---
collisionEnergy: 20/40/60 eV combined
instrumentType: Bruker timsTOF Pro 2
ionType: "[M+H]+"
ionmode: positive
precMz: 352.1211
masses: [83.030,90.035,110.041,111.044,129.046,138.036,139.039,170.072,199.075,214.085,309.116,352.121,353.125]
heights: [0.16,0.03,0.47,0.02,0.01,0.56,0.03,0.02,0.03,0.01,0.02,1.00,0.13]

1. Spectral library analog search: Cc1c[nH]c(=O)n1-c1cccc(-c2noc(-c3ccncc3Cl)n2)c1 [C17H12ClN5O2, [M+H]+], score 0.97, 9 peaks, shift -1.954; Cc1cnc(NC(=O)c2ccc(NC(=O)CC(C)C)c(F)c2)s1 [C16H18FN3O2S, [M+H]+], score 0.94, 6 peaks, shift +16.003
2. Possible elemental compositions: C18H14FN5O2 (+1.9 ppm), C11H23F2NO7S (-7.1 ppm), C18H19F2NO2S (+9.6 ppm); 79 CHNOPSFCl formulas within 10 ppm
3. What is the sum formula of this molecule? C18H14FN5O2
4. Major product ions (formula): 110.041 C6H5FN+
5. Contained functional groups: benzene ring, pyridine, imidazole, aryl fluoride
6. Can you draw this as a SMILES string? Cc1cnc(F)cc1-c1nc(-c2cccc(-n3c(C)c[nH]c3=O)c2)no1
